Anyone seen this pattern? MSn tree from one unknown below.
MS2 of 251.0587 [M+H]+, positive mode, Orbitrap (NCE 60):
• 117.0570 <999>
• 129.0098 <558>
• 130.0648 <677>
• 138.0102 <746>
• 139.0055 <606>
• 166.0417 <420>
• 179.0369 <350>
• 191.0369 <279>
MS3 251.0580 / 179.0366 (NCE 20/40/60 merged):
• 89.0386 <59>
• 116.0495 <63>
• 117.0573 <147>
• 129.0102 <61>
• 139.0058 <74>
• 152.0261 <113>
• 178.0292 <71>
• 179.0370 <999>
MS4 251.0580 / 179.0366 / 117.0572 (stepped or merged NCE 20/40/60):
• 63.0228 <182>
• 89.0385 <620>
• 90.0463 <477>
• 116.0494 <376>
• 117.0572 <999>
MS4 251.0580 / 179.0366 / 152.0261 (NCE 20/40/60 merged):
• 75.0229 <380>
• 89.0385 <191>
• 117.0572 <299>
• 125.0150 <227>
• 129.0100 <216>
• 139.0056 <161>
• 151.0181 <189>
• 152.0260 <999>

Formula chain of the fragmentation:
C12H12ClN2O2+, minus C3H4O2 gives C9H8ClN2+, minus CHN gives C8H7ClN+
Question: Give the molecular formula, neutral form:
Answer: C12H11ClN2O2
Question: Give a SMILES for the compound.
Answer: CCc1c(C(=O)O)cnn1-c1ccc(Cl)cc1
